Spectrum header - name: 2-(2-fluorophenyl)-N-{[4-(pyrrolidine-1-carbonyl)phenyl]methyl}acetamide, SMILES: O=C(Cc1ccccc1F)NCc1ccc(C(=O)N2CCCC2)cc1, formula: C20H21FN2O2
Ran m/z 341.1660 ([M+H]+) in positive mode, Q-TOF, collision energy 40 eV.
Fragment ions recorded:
160.113  100, 188.108  86, 91.055  63, 270.093  13, 118.041  7, 134.061  6, 159.105  6, 70.065  6, 109.046  5, 160.076  5, 176.108  5, 119.050  5, 105.034  4, 143.087  4, 98.060  3, 170.097  3
Collision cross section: 187.4
